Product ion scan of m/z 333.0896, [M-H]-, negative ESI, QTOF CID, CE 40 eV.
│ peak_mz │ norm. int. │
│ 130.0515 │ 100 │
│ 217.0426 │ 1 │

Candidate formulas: C16H15FN2O5 (+1.1 ppm), C9H21ClFN4O4P (-1.3 ppm), C11H18F4N2O3S (-1.6 ppm), C13H16F2N2O6 (-2.3 ppm), C9H13ClF2N10 (-3.7 ppm); 91 CHNOPSFCl formulas within 10 ppm. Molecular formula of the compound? C16H15FN2O5. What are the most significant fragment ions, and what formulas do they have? 130.0515 C5H8NO3-. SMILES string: O=C(O)C1CN(C(=O)Cc2coc(-c3ccc(F)cc3)n2)CCO1.
